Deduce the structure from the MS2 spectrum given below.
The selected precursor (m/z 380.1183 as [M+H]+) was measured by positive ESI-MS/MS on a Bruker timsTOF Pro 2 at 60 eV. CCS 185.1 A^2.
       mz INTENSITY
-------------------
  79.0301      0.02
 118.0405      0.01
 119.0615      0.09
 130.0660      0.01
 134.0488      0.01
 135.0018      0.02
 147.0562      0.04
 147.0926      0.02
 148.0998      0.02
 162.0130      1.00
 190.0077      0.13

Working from [M+H]+: M = 380.1183 - 1.0073 = 379.1110 Da.
Of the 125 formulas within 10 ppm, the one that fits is C19H17N5O2S (+1.9 ppm, RDBE 14).
Working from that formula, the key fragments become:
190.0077 C8H4N3OS+, loss of C11H14N2O
162.0130 C7H4N3S+, loss of C12H14N2O2
147.0562 C8H7N2O+, loss of C11H11N3OS
119.0615 C7H7N2+, loss of C12H11N3O2S
These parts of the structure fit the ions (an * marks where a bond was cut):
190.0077 *C(=O)c1cnc(-c2ncccn2)s1
162.0130 *c1cnc(-c2ncccn2)s1
The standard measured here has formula C19H17N5O2S and structure CC(=O)N1CCCN(C(=O)c2cnc(-c3ncccn3)s2)c2ccccc21.
